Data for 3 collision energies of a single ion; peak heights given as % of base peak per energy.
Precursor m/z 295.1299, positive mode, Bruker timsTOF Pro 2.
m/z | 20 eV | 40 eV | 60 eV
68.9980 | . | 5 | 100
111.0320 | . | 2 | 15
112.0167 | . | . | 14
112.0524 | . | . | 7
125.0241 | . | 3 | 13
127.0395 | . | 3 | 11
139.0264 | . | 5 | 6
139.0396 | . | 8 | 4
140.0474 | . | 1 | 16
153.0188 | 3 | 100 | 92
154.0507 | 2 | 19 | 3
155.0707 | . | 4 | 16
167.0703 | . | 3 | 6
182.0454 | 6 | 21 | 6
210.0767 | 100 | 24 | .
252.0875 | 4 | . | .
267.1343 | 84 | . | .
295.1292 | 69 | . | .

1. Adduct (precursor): [M+H]+
2. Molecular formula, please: C14H18N2O5
3. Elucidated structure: CCC1C(=O)NCCCN1C(=O)c1cc(=O)c(OC)co1
